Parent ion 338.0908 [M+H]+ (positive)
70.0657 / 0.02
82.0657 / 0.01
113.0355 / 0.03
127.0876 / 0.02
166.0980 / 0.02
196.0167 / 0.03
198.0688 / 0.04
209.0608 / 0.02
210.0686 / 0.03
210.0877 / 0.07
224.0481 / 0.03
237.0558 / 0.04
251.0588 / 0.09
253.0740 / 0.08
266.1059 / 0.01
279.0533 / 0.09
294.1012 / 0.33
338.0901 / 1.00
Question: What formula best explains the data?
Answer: C15H16ClN3O4
Question: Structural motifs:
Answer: amide; benzene ring; pyrrolidine; aryl chloride
Question: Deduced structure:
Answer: Cc1nn(CC(=O)N2CCC(Oc3ccc(Cl)cc3)C2)c(=O)o1
Question: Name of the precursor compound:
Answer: 3-{2-[3-(4-chlorophenoxy)pyrrolidin-1-yl]-2-oxoethyl}-5-methyl-2,3-dihydro-1,3,4-oxadiazol-2-one
Question: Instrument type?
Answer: Bruker timsTOF Pro 2
Question: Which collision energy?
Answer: 20 eV
Question: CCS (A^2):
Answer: 179.9
